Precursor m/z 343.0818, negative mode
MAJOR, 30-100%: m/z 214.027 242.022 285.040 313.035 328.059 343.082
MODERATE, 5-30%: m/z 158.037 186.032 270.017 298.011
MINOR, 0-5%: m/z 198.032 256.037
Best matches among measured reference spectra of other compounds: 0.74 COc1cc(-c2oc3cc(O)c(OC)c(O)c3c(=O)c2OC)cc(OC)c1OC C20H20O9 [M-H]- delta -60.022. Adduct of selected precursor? [M-H]-. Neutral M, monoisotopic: 344.0896. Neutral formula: C18H16O7. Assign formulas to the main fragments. 328.059 C17H12O7-; 313.035 C16H9O7-; 285.040 C15H9O6-; 158.037 C10H6O2-. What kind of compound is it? Anthracenes. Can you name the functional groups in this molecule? ketone; phenol; methoxy; benzene ring. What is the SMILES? COc1cc2c(c(O)c1OC)C(=O)c1c(cc(C)c(O)c1OC)C2=O. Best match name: Obtusin. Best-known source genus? Senna. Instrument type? Orbitrap ID-X, MSn scans merged into one pseudo-MS2. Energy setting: NCE 20/30/40/60 merged.
